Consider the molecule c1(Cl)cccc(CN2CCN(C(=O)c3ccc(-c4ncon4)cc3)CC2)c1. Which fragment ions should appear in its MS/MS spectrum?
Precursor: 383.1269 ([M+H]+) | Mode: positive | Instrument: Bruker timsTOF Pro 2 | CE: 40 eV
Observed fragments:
strong (>30%): 173.036
medium (5-30%): 125.016 [C7H6Cl+] 145.040 [C8H5N2O+] 117.045 [C7H5N2+] 90.034 [C6H4N+]
